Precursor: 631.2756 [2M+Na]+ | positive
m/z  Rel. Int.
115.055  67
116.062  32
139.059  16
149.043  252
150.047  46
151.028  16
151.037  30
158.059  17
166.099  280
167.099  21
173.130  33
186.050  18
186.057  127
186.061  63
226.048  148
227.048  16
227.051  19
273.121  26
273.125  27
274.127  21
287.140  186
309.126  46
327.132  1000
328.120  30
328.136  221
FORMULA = C16H20N2O4
FRAGMENTS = 327.132 C16H20N2NaO4+, 186.057 C11H8NO2+
SMILES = COCC(O)CN(C)C(=O)c1ncoc1-c1ccc(C)cc1
INSTRUMENT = Bruker timsTOF Pro 2
COLLISION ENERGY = 60 eV
CCS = 248.3
